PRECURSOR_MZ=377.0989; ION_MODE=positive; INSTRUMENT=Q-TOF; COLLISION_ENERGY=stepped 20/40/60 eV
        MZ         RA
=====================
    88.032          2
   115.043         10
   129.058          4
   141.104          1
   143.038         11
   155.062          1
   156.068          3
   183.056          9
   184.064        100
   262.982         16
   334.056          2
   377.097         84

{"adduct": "[M+H]+", "formula": "C17H21BrN4O", "fragments": "262.982 C11H8BrN2O+, 184.064 C11H8N2O+, 183.056 C11H7N2O+, 156.068 C10H8N2+", "groups": "amide; secondary amine; benzene ring; pyrrolidine; pyrazole; aryl bromide", "smiles": "CNCC1CCN(C(=O)c2cc(C)n(-c3ccc(Br)cc3)n2)C1"}
